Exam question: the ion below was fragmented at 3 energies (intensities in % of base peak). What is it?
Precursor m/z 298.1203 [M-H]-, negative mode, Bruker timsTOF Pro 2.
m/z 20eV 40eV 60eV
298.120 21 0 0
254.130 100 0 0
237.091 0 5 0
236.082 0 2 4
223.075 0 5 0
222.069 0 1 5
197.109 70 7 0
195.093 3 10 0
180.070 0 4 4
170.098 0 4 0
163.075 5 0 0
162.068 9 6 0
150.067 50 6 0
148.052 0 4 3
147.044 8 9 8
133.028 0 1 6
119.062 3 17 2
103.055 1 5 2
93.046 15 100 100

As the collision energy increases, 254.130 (C15H16N3O-) gives way to 93.046 (C5H5N2-) as the dominant ion.
Write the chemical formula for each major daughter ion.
254.130 C15H16N3O-, 150.067 C7H8N3O-, 93.046 C5H5N2-
Assigned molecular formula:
C16H17N3O3
Putative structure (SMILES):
C(c1ccccc1)C(C(=O)O)N(C)C(=O)c1cncnc1C
